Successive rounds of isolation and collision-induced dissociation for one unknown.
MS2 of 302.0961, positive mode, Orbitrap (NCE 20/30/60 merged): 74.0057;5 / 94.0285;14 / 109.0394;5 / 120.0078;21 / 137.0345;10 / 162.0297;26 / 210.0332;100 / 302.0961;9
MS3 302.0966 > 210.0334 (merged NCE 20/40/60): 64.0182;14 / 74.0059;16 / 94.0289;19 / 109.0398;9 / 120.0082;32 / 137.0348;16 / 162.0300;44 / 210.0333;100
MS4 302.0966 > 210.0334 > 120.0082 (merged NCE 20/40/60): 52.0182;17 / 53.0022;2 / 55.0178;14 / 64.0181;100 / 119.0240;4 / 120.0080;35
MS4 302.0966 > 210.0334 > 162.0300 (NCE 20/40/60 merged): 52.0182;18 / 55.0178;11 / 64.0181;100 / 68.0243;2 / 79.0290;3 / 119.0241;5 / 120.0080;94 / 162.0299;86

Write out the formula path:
C15H16N3O2S+ -(C7H8)-> C8H8N3O2S+ -(CH4S)-> C7H4N3O2+
ADDUCT	[M+H]+
FORMULA	C15H15N3O2S
SMILES	n1c(SC)[nH]c2c(c1=O)C(c1ccc(C)cc1)CC(=O)N2
NAME	5-(4-methylphenyl)-2-(methylsulfanyl)-3H,4H,5H,6H,7H,8H-pyrido[2,3-d]pyrimidine-4,7-dione
